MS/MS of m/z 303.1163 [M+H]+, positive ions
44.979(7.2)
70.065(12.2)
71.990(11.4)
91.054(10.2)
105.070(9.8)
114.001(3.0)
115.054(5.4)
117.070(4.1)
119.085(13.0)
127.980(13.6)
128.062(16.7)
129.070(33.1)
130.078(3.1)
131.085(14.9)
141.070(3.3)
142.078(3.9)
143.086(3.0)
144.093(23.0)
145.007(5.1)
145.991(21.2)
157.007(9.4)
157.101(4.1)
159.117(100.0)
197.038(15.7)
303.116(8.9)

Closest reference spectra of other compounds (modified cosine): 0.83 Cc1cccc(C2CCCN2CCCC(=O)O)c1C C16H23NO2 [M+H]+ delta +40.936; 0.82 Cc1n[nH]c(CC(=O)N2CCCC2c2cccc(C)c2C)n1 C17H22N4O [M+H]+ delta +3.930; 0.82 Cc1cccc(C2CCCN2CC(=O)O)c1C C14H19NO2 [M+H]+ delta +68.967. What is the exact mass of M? 302.1089. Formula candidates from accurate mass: C16H18N2O2S (+0.4 ppm), C14H12F2N6 (-0.4 ppm), C8H20ClFN6OS (-0.5 ppm), C9H18N8S2 (-1.9 ppm), C10H24Cl2N4S (-2.8 ppm); 22 CHNOPSFCl formulas within 5 ppm. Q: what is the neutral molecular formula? C16H18N2O2S. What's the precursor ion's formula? C16H19N2O2S+. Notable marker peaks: 91.054 = benzyl/tropylium, 70.065 = pyrrolinium (proline/pyrrolidine immonium). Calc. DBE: 9. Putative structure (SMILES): Cc1cccc(C2CCCN2C(=O)c2csc(=O)[nH]2)c1C. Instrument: Orbitrap ID-X, MSn scans merged into one pseudo-MS2. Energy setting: NCE 20/30/40/60 merged.
